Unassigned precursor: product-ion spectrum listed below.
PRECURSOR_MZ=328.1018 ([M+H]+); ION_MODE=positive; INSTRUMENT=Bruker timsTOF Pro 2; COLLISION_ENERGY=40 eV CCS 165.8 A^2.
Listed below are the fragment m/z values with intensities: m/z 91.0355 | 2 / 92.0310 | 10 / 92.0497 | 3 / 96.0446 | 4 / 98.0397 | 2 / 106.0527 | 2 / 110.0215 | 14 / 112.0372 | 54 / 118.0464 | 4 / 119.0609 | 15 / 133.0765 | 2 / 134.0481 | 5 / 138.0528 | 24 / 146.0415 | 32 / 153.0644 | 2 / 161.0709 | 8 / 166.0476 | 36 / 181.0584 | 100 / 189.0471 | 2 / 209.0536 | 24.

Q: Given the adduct [M+H]+, what is the neutral mass? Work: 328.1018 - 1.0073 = 327.0945 Da.
Formula: C13H12F3N5O2, +0.7 ppm, RDBE 9 (one of 61 candidates at 10 ppm).
Going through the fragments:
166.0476 C6H7F3NO+, loss of C7H6N4O
146.0415 C6H6F2NO+, loss of C7H7FN4O
138.0528 C5H7F3N+, loss of C8H6N4O2
112.0372 C3H5F3N+, loss of C10H8N4O2
110.0215 C3H3F3N+, loss of C10H10N4O2
96.0446 C5H6NO+, loss of C8H7F3N4O
92.0310 C3H4F2N+, loss of C10H9FN4O2
The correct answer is 1-[2-oxo-1-(2,2,2-trifluoroethyl)pyrrolidin-3-yl]-4-phenyl-4,5-dihydro-1H-1,2,3,4-tetrazol-5-one, C13H12F3N5O2, SMILES O=C1C(n2nnn(-c3ccccc3)c2=O)CCN1CC(F)(F)F.
